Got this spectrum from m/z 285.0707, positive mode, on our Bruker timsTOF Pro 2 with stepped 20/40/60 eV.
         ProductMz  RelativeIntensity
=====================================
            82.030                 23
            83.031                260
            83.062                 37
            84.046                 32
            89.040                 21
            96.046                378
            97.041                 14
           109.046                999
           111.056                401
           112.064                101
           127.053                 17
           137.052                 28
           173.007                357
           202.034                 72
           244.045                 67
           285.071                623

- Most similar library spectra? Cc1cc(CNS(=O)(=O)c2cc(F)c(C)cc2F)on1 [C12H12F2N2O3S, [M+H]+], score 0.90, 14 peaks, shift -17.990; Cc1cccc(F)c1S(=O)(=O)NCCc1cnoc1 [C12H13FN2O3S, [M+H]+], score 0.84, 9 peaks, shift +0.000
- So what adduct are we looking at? [M+H]+
- Possible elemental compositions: C12H13FN2O3S (+1.2 ppm), C14H17ClO2S (-1.2 ppm), C7H14ClFN6OS (+4.2 ppm), C15H12N2O2S (+5.2 ppm); 47 CHNOPSFCl formulas within 10 ppm
- Which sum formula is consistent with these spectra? C12H13FN2O3S
- Identify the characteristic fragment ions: 109.046 = fluorobenzyl
- Any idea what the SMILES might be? Cc1cc(F)cc(S(=O)(=O)NCc2cc(C)no2)c1
- Chemical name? 3-fluoro-5-methyl-N-[(3-methyl-1,2-oxazol-5-yl)methyl]benzene-1-sulfonamide
